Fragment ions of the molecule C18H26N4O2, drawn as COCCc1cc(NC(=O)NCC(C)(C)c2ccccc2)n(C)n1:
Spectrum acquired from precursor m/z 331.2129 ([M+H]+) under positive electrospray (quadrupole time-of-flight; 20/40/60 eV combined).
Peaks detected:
- Tall (>30%): 124.087 [C6H10N3+]	150.067 [C7H8N3O+]	156.114 [C7H14N3O+]	182.093 [C8H12N3O2+]	331.213 [C18H27N4O2+]
- Medium (5-30%): 109.064	299.187 [C17H23N4O+]
CCS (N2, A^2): 184.7
